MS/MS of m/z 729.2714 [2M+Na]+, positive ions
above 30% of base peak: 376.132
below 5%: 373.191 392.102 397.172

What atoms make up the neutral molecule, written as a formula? C16H23N3O4S
MS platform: Bruker timsTOF Pro 2
Energy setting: 20 eV
CCS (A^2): 255.4
